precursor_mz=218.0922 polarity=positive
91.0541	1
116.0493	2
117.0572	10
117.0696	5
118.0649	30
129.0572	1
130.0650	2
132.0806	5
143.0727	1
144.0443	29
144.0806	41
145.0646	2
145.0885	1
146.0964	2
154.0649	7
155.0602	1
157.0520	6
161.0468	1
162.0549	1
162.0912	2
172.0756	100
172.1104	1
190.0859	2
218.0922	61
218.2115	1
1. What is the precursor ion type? [M+H]+
2. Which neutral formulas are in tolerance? C11H11N3O2 (-0.9 ppm), C8H15ClF3N (+1.9 ppm), C6H12ClN7 (+3.0 ppm)
3. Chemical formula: C11H11N3O2
4. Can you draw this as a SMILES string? c1cc(-n2cc(C(=O)O)nn2)ccc1CC
5. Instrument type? Orbitrap ID-X
6. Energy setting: NCE 20%
